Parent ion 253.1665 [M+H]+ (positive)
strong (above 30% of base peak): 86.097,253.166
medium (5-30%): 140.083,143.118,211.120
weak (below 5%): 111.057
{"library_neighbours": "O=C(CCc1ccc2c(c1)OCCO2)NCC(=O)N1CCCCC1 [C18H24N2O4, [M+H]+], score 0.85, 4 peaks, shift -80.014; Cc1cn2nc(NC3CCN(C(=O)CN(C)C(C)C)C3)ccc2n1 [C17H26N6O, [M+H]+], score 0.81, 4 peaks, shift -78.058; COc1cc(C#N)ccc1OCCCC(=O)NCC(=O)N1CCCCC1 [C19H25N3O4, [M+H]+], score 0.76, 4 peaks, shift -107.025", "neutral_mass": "252.1586", "formula": "C12H20N4O2", "precursor_ion": "C12H21N4O2+", "smiles": "CC(C)N(C)CC(=O)NCc1nc(C2CC2)no1", "instrument": "Bruker timsTOF Pro 2", "collision_energy": "20/40/60 eV combined", "ccs": "166.0"}
